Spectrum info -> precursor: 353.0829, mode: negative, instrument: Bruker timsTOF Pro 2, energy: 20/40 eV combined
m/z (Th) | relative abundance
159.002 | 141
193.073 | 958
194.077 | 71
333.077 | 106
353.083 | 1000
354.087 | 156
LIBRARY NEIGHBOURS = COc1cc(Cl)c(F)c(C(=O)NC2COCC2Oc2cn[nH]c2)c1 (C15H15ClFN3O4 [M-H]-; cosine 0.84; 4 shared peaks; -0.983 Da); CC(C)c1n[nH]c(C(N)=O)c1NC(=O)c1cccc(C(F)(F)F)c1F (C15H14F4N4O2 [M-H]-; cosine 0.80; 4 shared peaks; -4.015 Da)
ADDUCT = [M-H]-
NEUTRAL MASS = 354.0895
CANDIDATE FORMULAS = C15H16ClFN4O3 (+1.9 ppm), C10H21F3N2O4S2 (+2.0 ppm), C23H14O4 (+2.7 ppm), C9H18ClF3N4O5 (-4.5 ppm); 121 CHNOPSFCl formulas within 10 ppm
FORMULA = C15H16ClFN4O3
SMILES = COc1cc(F)c(C(=O)NCC2CCOC2c2ncn[nH]2)c(Cl)c1
